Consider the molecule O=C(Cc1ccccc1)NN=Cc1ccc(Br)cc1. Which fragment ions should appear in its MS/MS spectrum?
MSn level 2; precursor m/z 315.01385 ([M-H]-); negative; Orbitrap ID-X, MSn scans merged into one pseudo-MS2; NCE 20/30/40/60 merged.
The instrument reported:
41.00312 11 (C2HO-)
41.99801 5 (CNO-)
78.91869 100 (Br-)
116.05050 4 (C8H6N-)
117.03461 52 (C8H5O-)
168.96509 2
194.94479 8
196.97133 28 (C7H6BrN2-)
315.01301 23 (C15H12BrN2O-)
